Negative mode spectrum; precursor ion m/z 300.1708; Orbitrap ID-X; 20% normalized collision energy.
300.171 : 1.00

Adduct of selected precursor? [M-H]-. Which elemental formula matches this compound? C17H23N3O2.
